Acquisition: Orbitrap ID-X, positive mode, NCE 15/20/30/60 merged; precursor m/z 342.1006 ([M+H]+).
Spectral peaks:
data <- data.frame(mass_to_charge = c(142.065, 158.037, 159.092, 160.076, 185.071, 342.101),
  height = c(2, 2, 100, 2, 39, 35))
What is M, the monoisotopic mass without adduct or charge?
341.0931
Best-fit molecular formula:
C18H16ClN3O2
Degrees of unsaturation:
12
Best-matching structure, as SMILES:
COc1ccc(Cl)cc1NC(=O)Nc1cc(C)nc2ccccc12
